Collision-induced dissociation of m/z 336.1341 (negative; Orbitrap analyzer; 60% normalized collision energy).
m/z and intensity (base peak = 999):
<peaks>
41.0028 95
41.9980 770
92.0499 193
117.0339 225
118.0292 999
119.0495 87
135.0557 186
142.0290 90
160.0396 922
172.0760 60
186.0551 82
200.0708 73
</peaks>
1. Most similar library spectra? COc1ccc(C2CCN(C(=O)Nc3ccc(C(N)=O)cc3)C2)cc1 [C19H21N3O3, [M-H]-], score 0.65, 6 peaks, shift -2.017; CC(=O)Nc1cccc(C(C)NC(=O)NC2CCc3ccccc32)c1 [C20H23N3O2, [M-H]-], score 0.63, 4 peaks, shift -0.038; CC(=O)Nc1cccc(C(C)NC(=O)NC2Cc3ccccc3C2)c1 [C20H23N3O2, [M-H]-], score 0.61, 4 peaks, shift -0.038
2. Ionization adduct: [M-H]-
3. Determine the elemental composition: C19H19N3O3
4. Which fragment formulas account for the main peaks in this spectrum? 160.0396 C9H6NO2-; 118.0292 C7H4NO-; 41.9980 CNO-
5. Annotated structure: Cc1ccc(C(=O)NCCCNc2cc(=O)oc3ccccc23)cn1
